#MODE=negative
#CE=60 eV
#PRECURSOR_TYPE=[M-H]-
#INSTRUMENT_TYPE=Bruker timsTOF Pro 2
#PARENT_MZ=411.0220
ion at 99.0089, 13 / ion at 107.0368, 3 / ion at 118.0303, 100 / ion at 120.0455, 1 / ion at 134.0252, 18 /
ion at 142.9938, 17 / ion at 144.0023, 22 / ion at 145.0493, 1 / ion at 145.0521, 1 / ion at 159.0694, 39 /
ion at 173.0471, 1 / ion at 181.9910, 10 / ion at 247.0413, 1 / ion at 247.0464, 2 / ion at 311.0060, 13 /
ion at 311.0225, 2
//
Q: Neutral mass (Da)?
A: 412.0296
Q: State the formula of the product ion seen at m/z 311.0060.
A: C13H9ClFN2O2S-
Q: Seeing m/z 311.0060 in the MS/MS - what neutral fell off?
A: C4H4O3
Q: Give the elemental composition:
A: C17H14ClFN2O5S
Q: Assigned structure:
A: O=C(O)C1CC(=O)N(c2ccc(S(=O)(=O)Nc3cccc(Cl)c3F)cc2)C1
